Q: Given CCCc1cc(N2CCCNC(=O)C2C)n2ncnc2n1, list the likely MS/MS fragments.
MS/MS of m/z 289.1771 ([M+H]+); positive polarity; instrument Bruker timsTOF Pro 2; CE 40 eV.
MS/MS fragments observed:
245.1517:100 "C12H17N6+";204.1250:70 "C10H14N5+";178.1097:54 "C8H12N5+";137.0831:49;190.1092:30 "C9H12N5+";218.1410:29 "C11H16N5+";289.1776:19 "C14H21N6O+";84.0815:18 "C5H10N+"
CCS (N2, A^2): 166.3
